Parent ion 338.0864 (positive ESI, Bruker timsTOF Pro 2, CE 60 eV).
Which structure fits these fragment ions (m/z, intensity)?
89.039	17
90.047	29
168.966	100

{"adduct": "[M+H]+", "formula": "C15H20BrN3O", "smiles": "CCN(Cc1ccccc1Br)C(=O)NC1C2CNCC21"}
